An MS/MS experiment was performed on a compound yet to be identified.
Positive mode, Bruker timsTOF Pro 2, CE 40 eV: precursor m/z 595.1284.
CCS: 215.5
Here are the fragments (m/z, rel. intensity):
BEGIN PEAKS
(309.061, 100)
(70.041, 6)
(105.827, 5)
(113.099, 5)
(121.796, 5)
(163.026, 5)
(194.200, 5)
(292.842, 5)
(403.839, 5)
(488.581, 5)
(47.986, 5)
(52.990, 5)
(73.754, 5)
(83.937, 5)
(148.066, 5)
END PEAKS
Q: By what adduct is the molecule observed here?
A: [2M+Na]+
Q: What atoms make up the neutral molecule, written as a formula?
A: C13H10N4O4
Q: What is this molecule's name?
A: 6-[2-(furan-2-yl)ethenyl]-7-hydroxy-1-methyl-1,2,3,4-tetrahydropteridine-2,4-dione
Q: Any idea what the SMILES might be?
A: Cn1c(=O)[nH]c(=O)c2nc(C=Cc3ccco3)c(O)nc21
